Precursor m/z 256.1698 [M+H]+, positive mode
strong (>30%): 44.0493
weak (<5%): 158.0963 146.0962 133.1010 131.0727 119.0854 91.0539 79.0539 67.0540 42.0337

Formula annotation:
C17H21NO
Which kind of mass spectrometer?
Orbitrap ID-X
Collision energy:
60% (normalized)
